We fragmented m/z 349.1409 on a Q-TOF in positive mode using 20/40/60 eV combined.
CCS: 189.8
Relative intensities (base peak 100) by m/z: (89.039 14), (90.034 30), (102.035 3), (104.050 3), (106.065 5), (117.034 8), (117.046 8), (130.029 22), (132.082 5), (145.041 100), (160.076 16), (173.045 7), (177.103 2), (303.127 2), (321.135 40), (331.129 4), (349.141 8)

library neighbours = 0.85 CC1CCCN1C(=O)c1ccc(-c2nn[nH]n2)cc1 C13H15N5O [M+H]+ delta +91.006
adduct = [M+H]+
candidate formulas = C18H16N6O2 (+0.4 ppm), C15H22F6S (-2.9 ppm), C8H22F2N8OS2 (+2.9 ppm), C12H20F4N2O5 (+8.0 ppm); 83 CHNOPSFCl formulas within 10 ppm
formula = C18H16N6O2
fragments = 173.045 C8H5N4O+; 160.076 C10H10NO+; 145.041 C8H5N2O+; 130.029 C8H4NO+; 117.046 C7H5N2+; 117.034 C8H5O+; 90.034 C6H4N+; 89.039 C7H5+
rdbe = 14
smiles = O=C(NC1CCN(c2ccccc2)C1=O)c1ccc(-c2nnn[nH]2)cc1
